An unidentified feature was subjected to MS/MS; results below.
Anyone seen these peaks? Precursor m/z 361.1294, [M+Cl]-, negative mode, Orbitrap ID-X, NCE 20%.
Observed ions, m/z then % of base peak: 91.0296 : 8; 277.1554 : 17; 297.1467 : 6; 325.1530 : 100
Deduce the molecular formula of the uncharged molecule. C15H18N8O
Substructures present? amide, tertiary amine, pyridine, pyrrolidine, imidazole
In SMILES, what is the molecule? CN1CC(NC(=O)c2ccn3nnnc3c2)C(c2cncn2C)C1
